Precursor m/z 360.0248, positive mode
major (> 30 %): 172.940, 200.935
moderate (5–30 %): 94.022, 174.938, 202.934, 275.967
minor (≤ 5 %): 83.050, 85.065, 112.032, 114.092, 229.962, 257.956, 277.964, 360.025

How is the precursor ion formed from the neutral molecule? [M+H]+. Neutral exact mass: 359.0168. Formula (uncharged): C14H15BrFNO4. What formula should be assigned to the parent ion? C14H16BrFNO4+. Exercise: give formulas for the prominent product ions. 275.967 C9H8BrFNO3+; 200.935 C7H3BrFO+; 172.940 C6H3BrF+. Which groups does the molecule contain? carboxylic acid; amide; benzene ring; aryl fluoride; aryl bromide. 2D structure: O=C(O)CN(C(=O)c1cc(F)ccc1Br)C1CCOCC1. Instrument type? Bruker timsTOF Pro 2. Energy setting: 20/40/60 eV combined. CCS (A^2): 164.9.
